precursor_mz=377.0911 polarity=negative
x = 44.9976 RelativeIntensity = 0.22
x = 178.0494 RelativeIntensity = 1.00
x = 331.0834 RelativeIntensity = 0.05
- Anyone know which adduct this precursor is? [M+HCOO]-
- Give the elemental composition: C17H17ClN2O3
- What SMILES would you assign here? Cc1ccc(N2CC(C(=O)NCc3ccco3)CC2=O)cc1Cl
- Instrument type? Orbitrap ID-X
- Collision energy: 15% (normalized)
